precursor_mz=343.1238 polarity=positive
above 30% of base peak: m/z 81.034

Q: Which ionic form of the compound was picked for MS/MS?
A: [M+H]+
Q: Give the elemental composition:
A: C17H18N4O2S
Q: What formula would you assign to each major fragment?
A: 81.034 C5H5O+
Q: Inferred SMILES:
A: c1ccc(-c2nnc(SC3CCOCC3)n2Cc2ccco2)nc1
Q: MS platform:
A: Bruker timsTOF Pro 2
Q: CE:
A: 60 eV
